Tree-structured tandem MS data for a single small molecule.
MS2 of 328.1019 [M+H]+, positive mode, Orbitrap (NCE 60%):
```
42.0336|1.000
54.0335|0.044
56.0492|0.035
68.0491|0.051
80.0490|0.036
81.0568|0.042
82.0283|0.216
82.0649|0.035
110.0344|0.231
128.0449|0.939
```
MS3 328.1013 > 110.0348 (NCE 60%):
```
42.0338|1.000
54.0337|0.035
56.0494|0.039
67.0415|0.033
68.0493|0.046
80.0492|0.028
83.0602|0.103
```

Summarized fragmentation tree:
C13H13F3N5O2+ -(C9H9F3N2O)-> C4H4N3O+
1. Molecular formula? C13H12F3N5O2
2. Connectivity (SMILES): Cn1cc(C(=O)N2CC(Oc3ccnc(C(F)(F)F)c3)C2)nn1
3. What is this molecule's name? 4-{[1-(1-methyl-1H-1,2,3-triazole-4-carbonyl)azetidin-3-yl]oxy}-2-(trifluoromethyl)pyridine
